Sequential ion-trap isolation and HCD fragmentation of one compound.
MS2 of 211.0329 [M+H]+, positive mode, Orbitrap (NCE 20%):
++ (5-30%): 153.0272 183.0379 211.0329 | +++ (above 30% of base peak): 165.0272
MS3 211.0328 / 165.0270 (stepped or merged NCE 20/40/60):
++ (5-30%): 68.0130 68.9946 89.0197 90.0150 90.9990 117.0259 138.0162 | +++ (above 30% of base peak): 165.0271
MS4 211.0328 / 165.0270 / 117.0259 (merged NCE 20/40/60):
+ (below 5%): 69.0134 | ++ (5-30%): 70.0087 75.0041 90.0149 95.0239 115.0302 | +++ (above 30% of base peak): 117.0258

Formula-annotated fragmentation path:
C6H6F3N2O3+, minus CH2O2 gives C5H4F3N2O+, minus CHFO gives C4H3F2N2+
Which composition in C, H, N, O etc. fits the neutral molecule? C6H5F3N2O3
Output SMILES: O=C(O)CN1N=C(C(F)(F)F)CC1=O
